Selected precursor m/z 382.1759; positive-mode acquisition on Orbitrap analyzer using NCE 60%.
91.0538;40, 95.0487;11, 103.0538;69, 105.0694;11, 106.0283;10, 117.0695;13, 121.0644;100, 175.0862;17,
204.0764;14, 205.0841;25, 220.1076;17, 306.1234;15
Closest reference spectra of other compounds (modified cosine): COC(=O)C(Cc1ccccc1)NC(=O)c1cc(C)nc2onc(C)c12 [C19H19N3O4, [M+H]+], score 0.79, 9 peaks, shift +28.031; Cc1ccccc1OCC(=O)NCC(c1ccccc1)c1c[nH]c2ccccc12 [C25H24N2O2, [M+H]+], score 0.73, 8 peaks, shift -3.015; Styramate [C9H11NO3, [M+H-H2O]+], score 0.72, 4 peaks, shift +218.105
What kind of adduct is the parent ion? [M+H]+
Neutral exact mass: 381.1689
Which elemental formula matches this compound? C21H23N3O4
Substructure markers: 91.0538 = benzyl/tropylium
Groups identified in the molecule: ester, amide, methoxy, benzene ring, pyridine
Identify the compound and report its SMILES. COC(=O)C(Cc1ccccc1)NC(=O)c1cc(C(C)C)nc2onc(C)c12
Identity: EiM08-20111
